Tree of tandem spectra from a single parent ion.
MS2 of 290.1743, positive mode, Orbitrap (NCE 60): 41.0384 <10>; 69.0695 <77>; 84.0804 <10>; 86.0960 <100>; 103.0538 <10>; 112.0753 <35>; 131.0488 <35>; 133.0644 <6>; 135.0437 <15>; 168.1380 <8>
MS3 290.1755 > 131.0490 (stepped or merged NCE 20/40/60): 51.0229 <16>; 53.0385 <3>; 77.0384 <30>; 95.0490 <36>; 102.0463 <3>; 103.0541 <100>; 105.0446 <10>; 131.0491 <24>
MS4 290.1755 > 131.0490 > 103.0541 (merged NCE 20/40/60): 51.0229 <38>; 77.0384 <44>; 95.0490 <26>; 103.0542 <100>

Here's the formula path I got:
C17H24NO3+ -(C8H17NO2)-> C9H7O+ -(CO)-> C8H7+
{"adduct": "[M+H]+", "formula": "C17H23NO3", "smiles": "O=C(CCCCc1ccc2c(c1)OCO2)N1CCCCC1", "name": "Tetrahydropiperine"}
